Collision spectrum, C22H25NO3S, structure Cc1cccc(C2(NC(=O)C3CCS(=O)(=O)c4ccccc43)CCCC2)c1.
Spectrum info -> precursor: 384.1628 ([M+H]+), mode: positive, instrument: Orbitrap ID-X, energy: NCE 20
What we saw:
(105.070, 27)
(159.117, 1000)
(181.032, 218)
(209.027, 440)
(226.053, 405)
